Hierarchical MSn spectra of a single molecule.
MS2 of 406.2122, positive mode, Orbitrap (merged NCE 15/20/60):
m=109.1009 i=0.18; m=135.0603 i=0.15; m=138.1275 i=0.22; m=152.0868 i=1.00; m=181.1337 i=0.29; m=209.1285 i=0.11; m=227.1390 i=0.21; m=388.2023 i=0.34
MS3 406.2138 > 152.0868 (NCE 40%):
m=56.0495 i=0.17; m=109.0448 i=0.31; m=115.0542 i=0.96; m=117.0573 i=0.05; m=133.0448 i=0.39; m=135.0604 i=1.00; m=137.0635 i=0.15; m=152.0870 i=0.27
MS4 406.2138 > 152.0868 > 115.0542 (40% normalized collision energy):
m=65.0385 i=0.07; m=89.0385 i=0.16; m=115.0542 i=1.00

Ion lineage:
C21H29FN3O4+ -(C12H18N2O4)-> C9H11FN+ -(FH4N)-> C9H7+
Q: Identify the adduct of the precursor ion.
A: [M+H]+
Q: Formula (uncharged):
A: C21H28FN3O4
Q: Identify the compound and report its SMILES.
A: CC1CC(C)CC2(C1)NC(=O)N(CC(=O)NC(C)C(O)c1ccc(F)cc1)C2=O
